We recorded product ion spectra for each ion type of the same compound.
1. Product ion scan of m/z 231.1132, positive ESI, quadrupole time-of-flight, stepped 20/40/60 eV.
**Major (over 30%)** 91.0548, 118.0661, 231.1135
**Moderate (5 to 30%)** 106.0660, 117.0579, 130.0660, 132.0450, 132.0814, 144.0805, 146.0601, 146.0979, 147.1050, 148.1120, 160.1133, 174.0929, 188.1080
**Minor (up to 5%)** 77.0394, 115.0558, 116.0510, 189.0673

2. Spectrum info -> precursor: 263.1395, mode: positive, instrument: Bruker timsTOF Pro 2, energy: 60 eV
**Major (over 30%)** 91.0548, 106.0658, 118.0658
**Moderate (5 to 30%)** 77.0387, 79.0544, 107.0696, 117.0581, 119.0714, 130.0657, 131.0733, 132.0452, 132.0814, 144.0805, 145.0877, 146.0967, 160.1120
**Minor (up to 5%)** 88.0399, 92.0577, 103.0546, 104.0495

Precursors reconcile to 262.1321 from 231.1132 as [M+H-CH3OH]+, 262.1322 from 263.1395 as [M+H]+.
FORMULA	C14H18N2O3
FRAGMENTS	from the [M+H]+ precursor, 132.0452 C8H6NO+, 130.0657 C9H8N+, 118.0658 C8H8N+, 106.0658 C7H8N+, 91.0548 C7H7+
SMILES	COC(=O)NCC(=O)N1CCCCc2ccccc21
